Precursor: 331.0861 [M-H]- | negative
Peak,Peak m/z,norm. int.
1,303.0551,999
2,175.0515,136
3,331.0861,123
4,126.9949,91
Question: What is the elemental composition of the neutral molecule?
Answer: C17H17ClN2O3
Question: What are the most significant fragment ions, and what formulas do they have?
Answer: 303.0551 C15H12ClN2O3-, 175.0515 C9H7N2O2-, 126.9949 C6H4ClO-
Question: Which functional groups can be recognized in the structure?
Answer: amide; benzene ring; aryl chloride
Question: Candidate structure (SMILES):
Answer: CCOc1cc(Cl)ccc1C(=O)NCc1cccc(C(N)=O)c1
Question: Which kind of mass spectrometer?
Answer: Bruker timsTOF Pro 2
Question: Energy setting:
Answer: stepped 20/40/60 eV
Question: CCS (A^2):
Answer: 177.9
